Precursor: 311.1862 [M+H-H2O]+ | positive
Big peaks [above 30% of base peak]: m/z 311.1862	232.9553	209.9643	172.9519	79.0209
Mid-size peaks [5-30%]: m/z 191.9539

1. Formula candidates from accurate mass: C18H24N4O2 (-1.3 ppm), C17H28O6 (+2.7 ppm), C15H30F2O3S (+3.4 ppm); 17 CHNOPSFCl formulas within 5 ppm
2. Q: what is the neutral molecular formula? C18H24N4O2
3. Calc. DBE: 9
4. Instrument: Orbitrap ID-X
5. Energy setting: NCE 20%
